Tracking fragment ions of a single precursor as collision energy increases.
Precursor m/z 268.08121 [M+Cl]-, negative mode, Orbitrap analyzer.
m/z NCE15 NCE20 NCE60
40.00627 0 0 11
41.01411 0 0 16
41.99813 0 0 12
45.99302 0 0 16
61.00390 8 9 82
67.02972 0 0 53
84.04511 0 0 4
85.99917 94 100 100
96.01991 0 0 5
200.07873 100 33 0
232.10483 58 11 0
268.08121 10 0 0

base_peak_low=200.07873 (C6H10N5O3-); base_peak_high=85.99917 (CN3O2-)
fragments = 232.10483 C7H14N5O4-, 200.07873 C6H10N5O3-, 85.99917 CN3O2-, 67.02972 C3H3N2-, 61.00390 HN2O2-, 45.99302 NO2-, 41.99813 CNO-, 41.01411 CHN2-
formula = C7H15N5O4
class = Carboxylic acids and derivatives / Amino acids, peptides, and analogues
name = methyl (2S)-2-amino-5-[(N-nitrocarbamimidoyl)amino]pentanoate
smiles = COC(=O)C(N)CCCN=C(N)N[N+](=O)[O-]
